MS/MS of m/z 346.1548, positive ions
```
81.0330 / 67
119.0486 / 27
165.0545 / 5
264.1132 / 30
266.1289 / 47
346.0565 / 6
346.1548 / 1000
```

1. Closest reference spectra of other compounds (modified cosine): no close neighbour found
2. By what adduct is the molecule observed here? [M+H]+
3. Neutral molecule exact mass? 345.1477
4. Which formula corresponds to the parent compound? C21H19N3O2
5. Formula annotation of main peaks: 266.1289 C16H16N3O+, 81.0330 C5H5O+
6. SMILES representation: COc1ccc(-c2nc(N(C)Cc3ccco3)c3ccccc3n2)cc1
7. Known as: N-[(FURAN-2-YL)METHYL]-2-(4-METHOXYPHENYL)-N-METHYLQUINAZOLIN-4-AMINE
8. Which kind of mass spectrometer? Orbitrap ID-X
9. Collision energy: NCE 20%
